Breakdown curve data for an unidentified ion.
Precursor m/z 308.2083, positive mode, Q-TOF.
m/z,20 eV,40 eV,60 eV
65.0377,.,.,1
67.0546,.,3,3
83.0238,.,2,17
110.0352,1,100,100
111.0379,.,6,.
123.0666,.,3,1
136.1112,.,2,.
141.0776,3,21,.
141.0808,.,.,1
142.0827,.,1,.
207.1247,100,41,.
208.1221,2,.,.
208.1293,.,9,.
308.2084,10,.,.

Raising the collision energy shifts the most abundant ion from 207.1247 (C10H15N4O+) to 110.0352 (C4H4N3O+).
adduct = [M+H]+
fragments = 207.1247 C10H15N4O+; 141.0776 C5H9N4O+; 110.0352 C4H4N3O+
formula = C15H25N5O2
smiles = COC1CCN(C2CCCC2N(C)C(=O)c2cnn(C)n2)C1
